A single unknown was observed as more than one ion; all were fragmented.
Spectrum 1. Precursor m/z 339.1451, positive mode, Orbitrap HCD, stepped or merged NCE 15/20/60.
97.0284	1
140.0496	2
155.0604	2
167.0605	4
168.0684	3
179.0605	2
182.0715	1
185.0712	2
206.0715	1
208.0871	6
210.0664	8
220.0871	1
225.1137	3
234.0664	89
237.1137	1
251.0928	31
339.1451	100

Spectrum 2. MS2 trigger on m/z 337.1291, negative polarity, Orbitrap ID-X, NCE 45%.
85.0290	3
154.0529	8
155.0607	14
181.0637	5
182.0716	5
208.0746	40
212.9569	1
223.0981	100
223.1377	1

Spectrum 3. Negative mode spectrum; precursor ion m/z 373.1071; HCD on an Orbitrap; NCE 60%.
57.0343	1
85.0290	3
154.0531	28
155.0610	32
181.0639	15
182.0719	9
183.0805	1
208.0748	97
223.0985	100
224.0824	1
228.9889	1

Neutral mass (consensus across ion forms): 338.1378 from 339.1451 as [M+H]+; 338.1364 from 337.1291 as [M-H]-; 338.1377 from 373.1071 as [M+Cl]-
Question: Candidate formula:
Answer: C18H18N4O3
Question: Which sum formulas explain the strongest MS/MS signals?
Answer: from the [M+H]+ precursor, 251.0928 C14H11N4O+, 234.0664 C14H8N3O+, 208.0871 C13H10N3+
Question: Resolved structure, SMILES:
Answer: Cc1nn(-c2ccccc2)c2ncc(NC(=O)C3(O)CCOC3)cc12
